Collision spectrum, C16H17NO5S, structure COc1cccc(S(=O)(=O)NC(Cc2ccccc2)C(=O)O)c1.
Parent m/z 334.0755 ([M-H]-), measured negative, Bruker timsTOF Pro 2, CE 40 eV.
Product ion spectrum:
            peak_mz  relative abundance          annotation
             63.963                   6                O2S-
             92.027                   5              C6H4O-
            103.056                   2               C8H7-
            107.051                  66              C7H7O-
            122.061                   4
            123.045                   7
            170.999                  13           C6H5NO3S-
            171.013                 100            C7H7O3S-
            186.024                  42           C7H8NO3S-
